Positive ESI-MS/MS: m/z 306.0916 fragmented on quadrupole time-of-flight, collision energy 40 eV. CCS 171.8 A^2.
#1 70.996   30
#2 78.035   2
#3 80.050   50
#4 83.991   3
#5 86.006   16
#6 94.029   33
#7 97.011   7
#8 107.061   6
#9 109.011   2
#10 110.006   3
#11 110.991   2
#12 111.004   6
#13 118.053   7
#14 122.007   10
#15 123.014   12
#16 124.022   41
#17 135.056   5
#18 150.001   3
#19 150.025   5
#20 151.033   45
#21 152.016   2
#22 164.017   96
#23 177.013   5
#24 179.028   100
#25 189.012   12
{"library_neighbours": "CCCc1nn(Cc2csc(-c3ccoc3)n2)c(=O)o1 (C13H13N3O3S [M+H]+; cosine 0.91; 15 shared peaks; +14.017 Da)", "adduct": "[M+H]+", "formula": "C14H15N3O3S", "fragments": "164.017 C8H6NOS+, 124.022 C6H6NS+, 123.014 C6H5NS+, 122.007 C6H4NS+, 86.006 C3H4NS+", "smiles": "c1sc(-c2ccoc2)nc1Cn1nc(C(C)(C)C)oc1=O", "name": "5-tert-butyl-3-{[2-(furan-3-yl)-1,3-thiazol-4-yl]methyl}-2,3-dihydro-1,3,4-oxadiazol-2-one"}
